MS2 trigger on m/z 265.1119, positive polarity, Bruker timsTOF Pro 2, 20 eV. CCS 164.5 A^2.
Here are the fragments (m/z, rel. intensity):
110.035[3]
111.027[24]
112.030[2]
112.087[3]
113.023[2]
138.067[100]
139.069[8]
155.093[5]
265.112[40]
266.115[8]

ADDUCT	[M+H]+
FORMULA	C12H16N4OS
SMILES	CCn1cc(NC(=O)NC(C)c2cccs2)cn1
